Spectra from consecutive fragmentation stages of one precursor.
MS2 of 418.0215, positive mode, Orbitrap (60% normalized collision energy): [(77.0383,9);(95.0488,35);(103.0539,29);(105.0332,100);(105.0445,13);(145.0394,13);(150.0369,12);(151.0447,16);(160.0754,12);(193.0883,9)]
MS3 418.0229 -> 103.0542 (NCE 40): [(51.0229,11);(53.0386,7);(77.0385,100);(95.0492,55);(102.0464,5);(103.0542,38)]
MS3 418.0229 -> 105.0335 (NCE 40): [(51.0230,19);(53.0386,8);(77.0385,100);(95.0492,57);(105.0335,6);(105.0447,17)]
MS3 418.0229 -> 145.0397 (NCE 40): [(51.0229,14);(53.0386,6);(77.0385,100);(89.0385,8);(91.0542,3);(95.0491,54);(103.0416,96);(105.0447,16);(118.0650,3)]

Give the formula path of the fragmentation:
C18H17BrN3O2S+ -(C10H10BrN3O2S)-> C8H7+
Question: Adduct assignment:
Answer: [M+H]+
Question: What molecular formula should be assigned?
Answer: C18H16BrN3O2S
Question: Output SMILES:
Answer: Cc1cc(Br)cc(C)c1NC(=O)Cn1nc(-c2ccccc2)oc1=S
Question: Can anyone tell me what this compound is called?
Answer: N-(4-bromo-2,6-dimethylphenyl)-2-(5-phenyl-2-thioxo-1,3,4-oxadiazol-3(2H)-yl)acetamide
